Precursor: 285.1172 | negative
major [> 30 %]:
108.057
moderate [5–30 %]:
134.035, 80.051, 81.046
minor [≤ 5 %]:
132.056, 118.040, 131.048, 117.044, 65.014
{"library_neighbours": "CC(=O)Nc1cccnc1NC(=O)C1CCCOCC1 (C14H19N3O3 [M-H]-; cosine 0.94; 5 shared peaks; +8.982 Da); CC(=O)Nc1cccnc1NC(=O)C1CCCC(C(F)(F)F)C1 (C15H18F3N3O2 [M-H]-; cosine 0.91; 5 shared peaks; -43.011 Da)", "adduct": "[M-H]-", "formula": "C12H16F2N4O2", "fragments": "134.035 C6H4N3O-, 108.057 C5H6N3-, 80.051 C5H6N-", "groups": "urea, morpholine", "smiles": "Cc1nnccc1NC(=O)N1CCOCC1CC(F)F", "instrument": "Bruker timsTOF Pro 2", "collision_energy": "60 eV", "ccs": "162.4"}
